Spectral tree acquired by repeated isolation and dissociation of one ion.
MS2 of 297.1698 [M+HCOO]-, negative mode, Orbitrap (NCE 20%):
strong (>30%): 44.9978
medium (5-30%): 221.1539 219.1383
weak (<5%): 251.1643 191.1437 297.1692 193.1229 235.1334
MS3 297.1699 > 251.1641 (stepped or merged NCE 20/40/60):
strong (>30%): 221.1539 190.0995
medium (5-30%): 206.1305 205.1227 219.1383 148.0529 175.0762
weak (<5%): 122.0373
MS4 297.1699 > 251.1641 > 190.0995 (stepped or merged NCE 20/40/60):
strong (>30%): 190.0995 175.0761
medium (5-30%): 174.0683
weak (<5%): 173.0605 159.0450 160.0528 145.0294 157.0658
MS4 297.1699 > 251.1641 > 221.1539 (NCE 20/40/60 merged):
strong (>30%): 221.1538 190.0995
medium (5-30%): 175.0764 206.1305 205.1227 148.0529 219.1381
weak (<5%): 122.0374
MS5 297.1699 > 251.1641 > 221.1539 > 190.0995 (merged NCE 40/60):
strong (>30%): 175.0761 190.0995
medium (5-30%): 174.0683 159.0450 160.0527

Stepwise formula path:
C16H25O5- -(CH2O2)-> C15H23O3- -(C3H9O)-> C12H14O2-
C16H25O5- -(CH2O2)-> C15H23O3- -(CH2O)-> C14H21O2- -(C2H7)-> C12H14O2-
1. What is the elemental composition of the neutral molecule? C15H24O3
2. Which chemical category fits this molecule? Organooxygen compounds / Carbonyl compounds
3. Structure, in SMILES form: C1CCC2(C)C(C(=O)C=C(C)C2(O)CO)C1(C)C
4. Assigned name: 9alpha,11-Dihydroxydrim-7-en-6-one
5. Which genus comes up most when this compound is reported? Aspergillus
